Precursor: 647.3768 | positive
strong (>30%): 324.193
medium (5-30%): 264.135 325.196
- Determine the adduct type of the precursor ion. [2M+H]+
- Neutral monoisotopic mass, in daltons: 323.1845
- Formula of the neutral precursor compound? C16H25N3O4
- Precursor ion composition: C32H51N6O8+
- Inferred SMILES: C(C)(C)OC1(c2nnc3n2CCC(C(=O)OC)CC3)CCOC1
- Instrument: Bruker timsTOF Pro 2
- CE: 40 eV
- CCS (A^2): 262.2
